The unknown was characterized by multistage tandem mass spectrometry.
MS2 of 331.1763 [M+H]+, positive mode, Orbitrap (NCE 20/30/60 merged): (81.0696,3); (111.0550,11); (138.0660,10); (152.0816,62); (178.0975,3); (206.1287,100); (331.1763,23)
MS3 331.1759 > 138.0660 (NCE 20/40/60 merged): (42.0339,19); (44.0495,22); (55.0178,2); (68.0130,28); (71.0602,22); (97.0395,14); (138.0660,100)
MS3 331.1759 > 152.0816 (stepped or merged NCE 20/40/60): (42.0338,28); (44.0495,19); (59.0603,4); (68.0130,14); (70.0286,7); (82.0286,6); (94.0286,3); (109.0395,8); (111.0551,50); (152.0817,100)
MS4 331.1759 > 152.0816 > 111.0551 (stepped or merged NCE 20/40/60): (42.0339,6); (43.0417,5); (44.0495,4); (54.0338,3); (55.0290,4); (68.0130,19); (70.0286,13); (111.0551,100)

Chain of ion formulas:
C17H23N4O3+ -(C11H15NO2)-> C6H8N3O+
C17H23N4O3+ -(C10H13NO2)-> C7H10N3O+ -(C2H3N)-> C5H7N2O+
Suggest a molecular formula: C17H22N4O3. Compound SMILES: COc1cc(N2CCCC(COc3cccc(OC)n3)C2)ncn1.
